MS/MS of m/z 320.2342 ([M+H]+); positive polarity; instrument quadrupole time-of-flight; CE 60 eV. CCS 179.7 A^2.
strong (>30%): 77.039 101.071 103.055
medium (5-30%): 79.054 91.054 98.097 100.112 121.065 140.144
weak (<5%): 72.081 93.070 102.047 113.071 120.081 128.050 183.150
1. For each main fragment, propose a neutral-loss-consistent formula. 140.144 C9H18N+, 103.055 C8H7+, 101.071 C4H9N2O+, 100.112 C6H14N+, 77.039 C6H5+
2. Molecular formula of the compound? C18H29N3O2
3. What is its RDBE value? 6
4. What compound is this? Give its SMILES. CC1CCN(C(C)CNC(=O)NC(CO)c2ccccc2)CC1
